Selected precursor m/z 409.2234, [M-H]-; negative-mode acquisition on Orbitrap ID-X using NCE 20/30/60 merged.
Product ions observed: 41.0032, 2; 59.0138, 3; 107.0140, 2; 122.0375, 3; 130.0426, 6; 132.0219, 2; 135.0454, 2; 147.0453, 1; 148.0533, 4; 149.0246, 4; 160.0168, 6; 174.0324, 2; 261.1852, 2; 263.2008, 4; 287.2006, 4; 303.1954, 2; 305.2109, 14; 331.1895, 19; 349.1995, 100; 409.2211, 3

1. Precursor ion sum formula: C22H33O7-
2. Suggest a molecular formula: C22H34O7
3. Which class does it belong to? Fatty alcohols
4. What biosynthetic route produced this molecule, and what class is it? Shikimates and Phenylpropanoids > Phenolic acids (C6-C1)
5. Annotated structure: CC(=O)OC(CCCCCCCCCC(C)O)Cc1cc(O)cc(O)c1C(=O)O
6. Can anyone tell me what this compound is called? 2-[(2R,12S)-2-acetyloxy-12-hydroxytridecyl]-4,6-dihydroxybenzoic acid
